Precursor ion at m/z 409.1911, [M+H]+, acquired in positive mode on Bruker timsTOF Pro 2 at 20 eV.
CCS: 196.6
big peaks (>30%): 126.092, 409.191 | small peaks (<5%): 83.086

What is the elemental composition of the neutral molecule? C19H28N4O4S
Precursor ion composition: C19H29N4O4S+
Functional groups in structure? amide; sulfonamide; urea; benzene ring; piperidine; piperazine
Can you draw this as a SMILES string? CC(=O)Nc1ccc(S(=O)(=O)N2CCN(C(=O)N3CCC(C)CC3)CC2)cc1
